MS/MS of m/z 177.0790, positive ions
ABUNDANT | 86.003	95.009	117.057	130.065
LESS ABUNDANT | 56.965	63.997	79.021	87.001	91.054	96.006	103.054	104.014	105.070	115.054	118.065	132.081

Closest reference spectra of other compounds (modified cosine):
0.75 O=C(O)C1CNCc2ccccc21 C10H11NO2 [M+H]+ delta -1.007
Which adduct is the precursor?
[M]+
Which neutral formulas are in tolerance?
C10H11NO2 (+3.2 ppm), C7H12FNO3 (-3.2 ppm)
What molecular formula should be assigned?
C10H11NO2
MS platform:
Orbitrap ID-X
Collision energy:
NCE 60
